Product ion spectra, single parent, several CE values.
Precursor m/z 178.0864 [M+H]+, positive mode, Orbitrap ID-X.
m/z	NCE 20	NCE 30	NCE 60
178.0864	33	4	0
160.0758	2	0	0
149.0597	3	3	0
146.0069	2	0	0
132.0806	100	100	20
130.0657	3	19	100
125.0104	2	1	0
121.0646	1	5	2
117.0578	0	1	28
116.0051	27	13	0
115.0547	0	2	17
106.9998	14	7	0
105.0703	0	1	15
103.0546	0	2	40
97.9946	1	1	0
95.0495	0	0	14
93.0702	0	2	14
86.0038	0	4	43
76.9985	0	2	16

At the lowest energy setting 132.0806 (C9H10N+) is the base peak; at the highest, 130.0657 (C9H8N+) is.
1. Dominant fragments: 132.0806 C9H10N+; 130.0657 C9H8N+; 117.0578 C8H7N+; 115.0547 C9H7+; 105.0703 C8H9+; 103.0546 C8H7+; 93.0702 C7H9+
2. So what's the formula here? C10H11NO2
3. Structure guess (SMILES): O=C(O)C1CNCc2ccccc21
4. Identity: 1,2,3,4-tetrahydroisoquinoline-4-carboxylic acid
